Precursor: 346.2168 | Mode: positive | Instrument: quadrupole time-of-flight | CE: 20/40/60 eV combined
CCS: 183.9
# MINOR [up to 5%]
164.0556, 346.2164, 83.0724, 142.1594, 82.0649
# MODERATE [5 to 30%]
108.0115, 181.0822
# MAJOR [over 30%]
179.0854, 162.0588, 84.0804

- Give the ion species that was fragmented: [M+H]+
- Which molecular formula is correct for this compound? C16H31N3O3S
- Output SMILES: N1(S(C)(=O)=O)CCCC(NC(=O)NCC2CCCCC2CC)C1
